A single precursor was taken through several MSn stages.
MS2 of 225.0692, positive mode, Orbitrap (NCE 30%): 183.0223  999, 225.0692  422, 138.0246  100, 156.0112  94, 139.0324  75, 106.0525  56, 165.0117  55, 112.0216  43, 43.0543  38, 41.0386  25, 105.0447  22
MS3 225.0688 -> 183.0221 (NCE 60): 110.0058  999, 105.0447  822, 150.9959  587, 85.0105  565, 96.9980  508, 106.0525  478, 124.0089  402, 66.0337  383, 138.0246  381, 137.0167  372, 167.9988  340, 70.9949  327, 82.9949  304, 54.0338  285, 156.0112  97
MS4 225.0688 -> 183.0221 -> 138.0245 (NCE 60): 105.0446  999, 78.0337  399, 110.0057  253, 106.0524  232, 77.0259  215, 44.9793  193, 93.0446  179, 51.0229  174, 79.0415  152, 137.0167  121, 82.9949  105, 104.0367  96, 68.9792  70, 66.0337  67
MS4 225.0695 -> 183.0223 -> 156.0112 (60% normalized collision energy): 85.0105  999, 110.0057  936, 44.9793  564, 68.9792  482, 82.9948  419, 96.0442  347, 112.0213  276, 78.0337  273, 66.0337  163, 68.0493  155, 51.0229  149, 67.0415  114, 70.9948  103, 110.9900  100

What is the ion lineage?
C10H13N2O2S+ -(C3H6)-> C7H7N2O2S+ -(CHO2)-> C6H6N2S+
C10H13N2O2S+ -(C3H6)-> C7H7N2O2S+ -(CHN)-> C6H6NO2S+
ADDUCT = [M+H]+
FORMULA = C10H12N2O2S
SMILES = CC(C)c1nn(C)c2sc(C(=O)O)cc12
NAME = 1-methyl-3-(propan-2-yl)-1H-thieno[2,3-c]pyrazole-5-carboxylic acid
